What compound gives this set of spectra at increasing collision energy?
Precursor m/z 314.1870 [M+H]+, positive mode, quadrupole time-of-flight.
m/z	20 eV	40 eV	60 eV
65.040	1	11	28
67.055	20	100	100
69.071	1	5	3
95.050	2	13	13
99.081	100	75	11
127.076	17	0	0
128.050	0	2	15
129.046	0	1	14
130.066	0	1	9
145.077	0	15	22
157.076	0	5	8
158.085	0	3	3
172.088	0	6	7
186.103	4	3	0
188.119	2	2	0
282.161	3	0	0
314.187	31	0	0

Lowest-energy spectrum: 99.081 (C6H11O+) on top. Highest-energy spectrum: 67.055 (C5H7+) on top.
Q: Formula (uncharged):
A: C18H23N3O2
Q: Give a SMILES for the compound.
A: COCC1(C(=O)N2CCN(c3ccccc3C#N)CC2)CCC1
Q: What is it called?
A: 2-{4-[1-(methoxymethyl)cyclobutanecarbonyl]piperazin-1-yl}benzonitrile
